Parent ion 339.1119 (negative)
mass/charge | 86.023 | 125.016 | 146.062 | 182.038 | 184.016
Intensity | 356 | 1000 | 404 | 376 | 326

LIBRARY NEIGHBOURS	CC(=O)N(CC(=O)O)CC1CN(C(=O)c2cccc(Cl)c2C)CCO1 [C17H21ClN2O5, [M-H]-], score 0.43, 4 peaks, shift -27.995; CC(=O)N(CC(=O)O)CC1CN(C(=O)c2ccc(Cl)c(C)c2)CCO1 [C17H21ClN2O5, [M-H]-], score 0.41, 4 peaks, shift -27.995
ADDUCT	[M-H]-
FORMULA	C16H21ClN2O4
FRAGMENTS	182.038 C9H9ClNO-, 146.062 C9H8NO-, 125.016 C7H6Cl-
SMILES	O1CCN(C(=O)c2ccc(Cl)cc2C)CC1CN(C)CC(=O)O
INSTRUMENT	Bruker timsTOF Pro 2
COLLISION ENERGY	60 eV
CCS	187.5
